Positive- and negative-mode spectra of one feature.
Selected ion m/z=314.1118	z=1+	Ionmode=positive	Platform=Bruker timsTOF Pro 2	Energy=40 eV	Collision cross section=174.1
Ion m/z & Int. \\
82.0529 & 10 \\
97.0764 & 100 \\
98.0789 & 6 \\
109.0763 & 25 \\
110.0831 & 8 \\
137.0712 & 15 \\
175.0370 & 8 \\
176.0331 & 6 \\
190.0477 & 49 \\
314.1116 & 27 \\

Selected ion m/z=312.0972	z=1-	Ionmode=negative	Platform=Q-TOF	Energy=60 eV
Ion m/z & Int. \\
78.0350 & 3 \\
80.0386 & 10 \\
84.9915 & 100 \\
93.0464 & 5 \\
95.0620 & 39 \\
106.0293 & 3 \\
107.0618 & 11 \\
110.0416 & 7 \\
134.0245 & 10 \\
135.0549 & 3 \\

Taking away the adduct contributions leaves 313.1045 from 314.1118 as [M+H]+; 313.1045 from 312.0972 as [M-H]-.
{"formula": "C14H14F3N3O2", "fragments": "from the [M-H]- precursor, 134.0245 C7H4NO2-; 107.0618 C6H7N2-; 95.0620 C5H7N2-; 93.0464 C5H5N2-; 84.9915 CF3O-", "smiles": "CCc1nccn1CC(=O)Nc1ccc(OC(F)(F)F)cc1"}
